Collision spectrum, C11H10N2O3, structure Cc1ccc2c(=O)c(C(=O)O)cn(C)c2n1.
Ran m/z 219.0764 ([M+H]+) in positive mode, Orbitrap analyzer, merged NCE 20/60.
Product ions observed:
91.054   7 | 104.049   22 | 117.057   4 | 118.065   9 | 130.052   6 "C8H6N2+" | 145.076   20 "C9H9N2+" | 157.076   4 "C10H9N2+" | 173.071   18 "C10H9N2O+" | 201.066   9 "C11H9N2O2+" | 219.076   100 "C11H11N2O3+"
